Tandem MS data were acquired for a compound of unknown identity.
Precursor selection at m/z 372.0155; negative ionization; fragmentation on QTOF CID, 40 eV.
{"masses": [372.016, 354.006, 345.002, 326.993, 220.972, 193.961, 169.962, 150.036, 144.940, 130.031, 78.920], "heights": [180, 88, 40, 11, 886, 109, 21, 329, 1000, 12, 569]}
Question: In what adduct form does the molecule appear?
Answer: [M-H]-
Question: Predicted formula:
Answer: C17H13BrFN3O
Question: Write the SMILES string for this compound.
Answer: Cc1cc(F)ccc1NC(=O)c1cccc(-n2cc(Br)cn2)c1
